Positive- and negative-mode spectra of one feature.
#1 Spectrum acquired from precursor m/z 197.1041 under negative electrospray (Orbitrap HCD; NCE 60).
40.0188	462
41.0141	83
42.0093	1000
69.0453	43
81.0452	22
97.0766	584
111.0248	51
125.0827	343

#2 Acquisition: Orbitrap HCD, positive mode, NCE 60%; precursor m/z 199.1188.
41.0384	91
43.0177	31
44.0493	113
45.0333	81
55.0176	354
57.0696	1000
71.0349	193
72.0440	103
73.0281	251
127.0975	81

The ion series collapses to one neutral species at 198.1114 from 197.1041 as [M-H]-; 198.1115 from 199.1188 as [M+H]+.
Elemental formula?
C8H14N4O2
Fragment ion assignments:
from the [M+H]+ precursor, 73.0281 C3H5O2+; 71.0349 CH3N4+; 57.0696 C4H9+; 55.0176 C3H3O+; 41.0384 C3H5+
Identify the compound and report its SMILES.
CC(C(=O)O)n1nnnc1C(C)(C)C
